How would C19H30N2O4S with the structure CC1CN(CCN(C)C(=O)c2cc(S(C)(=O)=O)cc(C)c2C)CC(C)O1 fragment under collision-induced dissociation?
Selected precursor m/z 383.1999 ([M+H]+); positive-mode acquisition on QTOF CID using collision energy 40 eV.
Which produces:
peak_mz | INTENSITY | annotation
270.0981 | 0.06 | 
268.1009 | 1.00 | C13H18NO3S+
211.0428 | 0.11 | C10H11O3S+
189.1153 | 0.13 | C12H15NO+
